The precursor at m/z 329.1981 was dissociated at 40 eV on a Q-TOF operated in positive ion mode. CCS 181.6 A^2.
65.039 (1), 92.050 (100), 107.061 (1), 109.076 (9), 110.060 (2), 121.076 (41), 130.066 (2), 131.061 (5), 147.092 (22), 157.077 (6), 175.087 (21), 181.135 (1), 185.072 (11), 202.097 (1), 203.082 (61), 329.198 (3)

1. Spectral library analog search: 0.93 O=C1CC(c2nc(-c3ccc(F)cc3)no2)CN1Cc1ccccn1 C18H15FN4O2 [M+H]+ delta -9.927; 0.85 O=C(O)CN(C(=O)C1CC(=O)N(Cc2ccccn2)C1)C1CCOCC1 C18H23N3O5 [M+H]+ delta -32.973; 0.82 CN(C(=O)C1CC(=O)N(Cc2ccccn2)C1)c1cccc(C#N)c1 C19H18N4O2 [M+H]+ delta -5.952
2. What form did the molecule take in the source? [M+H]+
3. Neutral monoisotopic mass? 328.1899
4. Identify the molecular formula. C18H24N4O2
5. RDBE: 9
6. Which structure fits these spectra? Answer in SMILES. O=C1CC(c2nc(CCC(C)(C)C)no2)CN1Cc1ccccn1
